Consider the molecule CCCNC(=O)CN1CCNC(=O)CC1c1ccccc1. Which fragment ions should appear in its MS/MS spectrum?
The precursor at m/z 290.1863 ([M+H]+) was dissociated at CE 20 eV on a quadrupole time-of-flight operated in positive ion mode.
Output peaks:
174.092: 100 "C11H12NO+" / 272.176: 19 "C16H22N3O+" / 231.113: 18 "C13H15N2O2+" / 290.186: 12 "C16H24N3O2+" / 99.055: 11 "C4H7N2O+" / 131.049: 10 "C9H7O+" / 203.118: 9 "C12H15N2O+" / 127.051: 8 "C5H7N2O2+" / 186.124: 2 "C8H16N3O2+"
CCS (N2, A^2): 183.3
